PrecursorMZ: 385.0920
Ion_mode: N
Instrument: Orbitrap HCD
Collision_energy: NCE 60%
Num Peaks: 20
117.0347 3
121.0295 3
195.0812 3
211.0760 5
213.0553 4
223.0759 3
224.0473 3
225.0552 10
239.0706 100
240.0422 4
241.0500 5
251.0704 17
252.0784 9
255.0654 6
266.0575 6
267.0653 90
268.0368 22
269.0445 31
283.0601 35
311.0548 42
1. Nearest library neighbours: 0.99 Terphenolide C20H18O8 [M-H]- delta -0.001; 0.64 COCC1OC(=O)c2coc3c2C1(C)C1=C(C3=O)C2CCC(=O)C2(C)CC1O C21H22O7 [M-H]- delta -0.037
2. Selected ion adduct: [M-H]-
3. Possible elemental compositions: C19H13F3N4O2 (+0.6 ppm), C20H18O8 (-2.3 ppm), C16H14N6O6 (+4.6 ppm); 89 CHNOPSFCl formulas within 5 ppm
4. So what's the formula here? C20H18O8
5. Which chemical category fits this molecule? Benzenoids > Benzene and substituted derivatives > Biphenyls and derivatives
6. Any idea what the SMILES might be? COc1c(C2=CC(=O)CC(OC)C(=O)O2)cc(O)c(-c2ccc(O)cc2)c1O
